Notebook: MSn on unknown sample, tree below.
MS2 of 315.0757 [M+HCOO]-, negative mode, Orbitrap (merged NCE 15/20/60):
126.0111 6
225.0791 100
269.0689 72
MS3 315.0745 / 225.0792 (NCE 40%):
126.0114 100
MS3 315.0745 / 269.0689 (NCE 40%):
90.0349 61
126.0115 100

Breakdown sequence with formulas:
C13H16ClN2O5-, minus C2H2O4 gives C11H14ClN2O-
C13H16ClN2O5-, minus CH2O2 gives C12H14ClN2O3-
Assigned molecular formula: C12H15ClN2O3. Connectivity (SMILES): CC(C)(C)NC(=O)Nc1ccc(Cl)c(C(=O)O)c1. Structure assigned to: 5-[(tert-butylcarbamoyl)amino]-2-chlorobenzoic acid.
